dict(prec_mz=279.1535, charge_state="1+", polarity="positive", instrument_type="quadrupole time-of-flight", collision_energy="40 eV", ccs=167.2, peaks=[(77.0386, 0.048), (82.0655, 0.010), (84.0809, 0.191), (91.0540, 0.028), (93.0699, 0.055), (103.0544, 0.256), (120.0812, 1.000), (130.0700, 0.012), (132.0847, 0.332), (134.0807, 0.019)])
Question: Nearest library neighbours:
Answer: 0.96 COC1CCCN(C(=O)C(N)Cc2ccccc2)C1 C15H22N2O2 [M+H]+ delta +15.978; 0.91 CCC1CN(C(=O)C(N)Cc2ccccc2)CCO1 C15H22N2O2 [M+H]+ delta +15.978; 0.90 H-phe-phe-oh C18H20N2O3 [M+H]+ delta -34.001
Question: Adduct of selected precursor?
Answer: [M+H]+
Question: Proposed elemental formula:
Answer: C15H22N2OS
Question: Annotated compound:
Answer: (2S)-2-amino-1-{3-[(methylsulfanyl)methyl]pyrrolidin-1-yl}-3-phenylpropan-1-one
Question: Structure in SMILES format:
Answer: CSCC1CCN(C(=O)C(N)Cc2ccccc2)C1
